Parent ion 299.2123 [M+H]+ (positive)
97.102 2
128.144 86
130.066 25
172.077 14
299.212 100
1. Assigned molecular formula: C19H26N2O
2. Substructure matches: amide, benzene ring, indole
3. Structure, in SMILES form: CN(CC1CCCCC1)C(=O)CCc1ccc2[nH]ccc2c1
4. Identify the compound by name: N-(cyclohexylmethyl)-3-(1H-indol-5-yl)-N-methylpropanamide
5. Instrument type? Bruker timsTOF Pro 2
6. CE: 20 eV
7. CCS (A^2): 177.2
